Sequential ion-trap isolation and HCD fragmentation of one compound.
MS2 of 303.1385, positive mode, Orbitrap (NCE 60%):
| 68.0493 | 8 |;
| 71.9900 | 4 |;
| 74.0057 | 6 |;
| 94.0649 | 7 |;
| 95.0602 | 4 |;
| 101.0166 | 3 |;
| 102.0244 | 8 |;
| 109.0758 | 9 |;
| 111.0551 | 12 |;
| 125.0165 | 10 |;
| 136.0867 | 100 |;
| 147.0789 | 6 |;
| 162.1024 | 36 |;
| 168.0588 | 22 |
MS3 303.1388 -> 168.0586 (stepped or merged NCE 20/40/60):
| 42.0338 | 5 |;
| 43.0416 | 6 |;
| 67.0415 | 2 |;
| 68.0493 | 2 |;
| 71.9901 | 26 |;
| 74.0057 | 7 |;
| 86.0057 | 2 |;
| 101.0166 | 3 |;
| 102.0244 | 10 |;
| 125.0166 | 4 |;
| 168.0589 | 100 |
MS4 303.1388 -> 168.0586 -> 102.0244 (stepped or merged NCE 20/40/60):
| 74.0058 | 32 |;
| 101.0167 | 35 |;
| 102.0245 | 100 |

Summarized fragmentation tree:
C14H19N6S+ -(C7H9N3)-> C7H10N3S+
1. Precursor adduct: [M+H]+
2. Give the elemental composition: C14H18N6S
3. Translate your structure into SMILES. Cc1ccnc(N2CCN(c3nnc(C4CC4)s3)CC2)n1
